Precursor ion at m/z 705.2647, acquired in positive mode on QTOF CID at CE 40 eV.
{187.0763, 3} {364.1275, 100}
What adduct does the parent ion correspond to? [2M+Na]+. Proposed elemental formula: C18H19N3O4. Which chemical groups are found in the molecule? amide; benzene ring; morpholine; furan. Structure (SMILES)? CC(C)c1ccc2occ(C(=O)N3CCOCC3c3ncon3)c2c1.
